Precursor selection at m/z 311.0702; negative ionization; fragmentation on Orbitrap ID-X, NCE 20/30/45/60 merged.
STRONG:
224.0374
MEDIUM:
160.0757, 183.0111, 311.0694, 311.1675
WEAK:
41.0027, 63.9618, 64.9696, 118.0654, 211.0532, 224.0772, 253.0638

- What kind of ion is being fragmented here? [M-H]-
- What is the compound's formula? C13H16N2O5S
- What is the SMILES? CC(=O)N1CCc2ccc(S(=O)(=O)N(C)CC(=O)O)cc21
